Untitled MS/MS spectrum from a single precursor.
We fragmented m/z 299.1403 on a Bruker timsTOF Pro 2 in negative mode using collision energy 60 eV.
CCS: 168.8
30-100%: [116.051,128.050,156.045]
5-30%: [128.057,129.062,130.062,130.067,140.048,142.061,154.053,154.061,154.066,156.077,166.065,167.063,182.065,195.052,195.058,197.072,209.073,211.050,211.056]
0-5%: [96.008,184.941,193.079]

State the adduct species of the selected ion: [M-H]-. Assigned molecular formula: C17H20N2O3. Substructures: ester; amide; methoxy; benzene ring; indole. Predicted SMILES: COC(=O)C(C)N(C(=O)Cc1c[nH]c2ccccc12)C1CC1.
